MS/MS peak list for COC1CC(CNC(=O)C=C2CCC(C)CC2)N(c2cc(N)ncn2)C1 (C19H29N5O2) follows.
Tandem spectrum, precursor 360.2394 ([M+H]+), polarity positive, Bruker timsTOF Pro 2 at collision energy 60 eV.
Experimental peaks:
(81.070 m/z, 28); (93.070 m/z, 56); (109.102 m/z, 44); (135.067 m/z, 54); (137.097 m/z, 31); (175.099 m/z, 40); (180.114 m/z, 64); (207.125 m/z, 100)
CCS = 197.5
